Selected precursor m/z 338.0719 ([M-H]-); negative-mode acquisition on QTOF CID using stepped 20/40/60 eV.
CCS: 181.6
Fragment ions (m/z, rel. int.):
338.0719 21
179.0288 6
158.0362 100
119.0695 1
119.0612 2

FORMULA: C16H13N5O2S
GROUPS: amide, benzene ring, thiophene, imidazole, pyrimidine
SMILES: Cc1c(C(=O)Nc2nc3ccccc3[nH]2)sc2ncn(C)c(=O)c12
